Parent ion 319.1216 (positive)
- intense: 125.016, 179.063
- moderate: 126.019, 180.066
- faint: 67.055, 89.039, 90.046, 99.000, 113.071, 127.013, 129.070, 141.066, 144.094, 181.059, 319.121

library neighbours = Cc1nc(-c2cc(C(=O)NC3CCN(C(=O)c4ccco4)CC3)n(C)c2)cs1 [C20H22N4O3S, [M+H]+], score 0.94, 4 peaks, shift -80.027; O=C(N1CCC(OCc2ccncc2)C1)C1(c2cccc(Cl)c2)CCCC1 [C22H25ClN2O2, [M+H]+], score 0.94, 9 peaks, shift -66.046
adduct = [M+H]+
neutral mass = 318.1135
formula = C17H19ClN2O2
diagnostic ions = 125.016 = chlorobenzyl
smiles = Cc1noc(C)c1NC(=O)C1(c2cccc(Cl)c2)CCCC1
instrument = Bruker timsTOF Pro 2
collision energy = 20/40/60 eV combined
ccs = 177.2
